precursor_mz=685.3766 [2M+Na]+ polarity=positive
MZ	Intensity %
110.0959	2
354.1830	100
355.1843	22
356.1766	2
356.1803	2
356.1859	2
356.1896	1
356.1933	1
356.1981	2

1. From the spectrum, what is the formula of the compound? C15H29N3O3S
2. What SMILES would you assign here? CS(=O)(=O)N1CCC(CNC(=O)C(N)CC2CCCCC2)C1
3. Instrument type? Bruker timsTOF Pro 2
4. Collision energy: 60 eV
5. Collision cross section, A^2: 256.6
